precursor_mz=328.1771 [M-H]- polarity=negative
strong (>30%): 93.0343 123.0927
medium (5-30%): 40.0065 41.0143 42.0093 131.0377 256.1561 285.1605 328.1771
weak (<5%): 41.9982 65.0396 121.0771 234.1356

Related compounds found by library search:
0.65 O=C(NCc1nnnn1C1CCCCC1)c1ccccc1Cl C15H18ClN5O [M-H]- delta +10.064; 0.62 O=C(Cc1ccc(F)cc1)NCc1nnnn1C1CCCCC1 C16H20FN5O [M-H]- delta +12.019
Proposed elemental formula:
C17H23N5O2
Which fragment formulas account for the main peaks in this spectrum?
256.1561 C14H18N5-; 234.1356 C11H16N5O-; 131.0377 C8H5NO-; 93.0343 C6H5O-; 65.0396 C5H5-
What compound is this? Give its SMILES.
CC(Oc1ccccc1)C(=O)NCc1nnnn1C1CCCCC1
Which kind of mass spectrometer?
Orbitrap ID-X, MSn scans merged into one pseudo-MS2
Which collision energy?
NCE 20/30/40/60 merged
